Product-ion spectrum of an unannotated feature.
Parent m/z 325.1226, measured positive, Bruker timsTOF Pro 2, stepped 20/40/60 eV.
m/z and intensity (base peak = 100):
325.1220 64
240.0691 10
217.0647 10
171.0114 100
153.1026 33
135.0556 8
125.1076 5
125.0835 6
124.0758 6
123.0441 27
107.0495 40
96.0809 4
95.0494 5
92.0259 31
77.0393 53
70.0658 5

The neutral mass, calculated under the [M+H]+ assumption, is 325.1226 - 1.0073 = 324.1153 Da.
formula_candidates=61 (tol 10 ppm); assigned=C15H20N2O4S; error=+2.9 ppm; rdbe=7
Explaining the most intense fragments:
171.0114 C7H7O3S+, loss of C8H14N2O
153.1026 C8H13N2O+, loss of C7H8O3S
107.0495 C7H7O+, loss of C8H14N2O3S
92.0259 C6H4O+, loss of C9H17N2O3S
77.0393 C6H5+, loss of C9H16N2O4S; phenyl
Assigned: 4-methoxy-N-methyl-N-[2-oxo-1-(prop-2-en-1-yl)pyrrolidin-3-yl]benzene-1-sulfonamide / C15H20N2O4S / C=CCN1CCC(N(C)S(=O)(=O)c2ccc(OC)cc2)C1=O
